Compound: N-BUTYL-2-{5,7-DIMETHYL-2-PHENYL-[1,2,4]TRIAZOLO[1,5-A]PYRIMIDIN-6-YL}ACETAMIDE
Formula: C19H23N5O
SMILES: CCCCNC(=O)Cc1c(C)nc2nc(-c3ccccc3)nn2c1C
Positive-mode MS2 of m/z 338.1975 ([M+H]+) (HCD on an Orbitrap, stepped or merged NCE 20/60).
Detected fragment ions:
strong (>30%): 237.1135 338.1973
medium (5-30%): 94.0648 238.1213 265.1084
weak (<5%): 224.1056
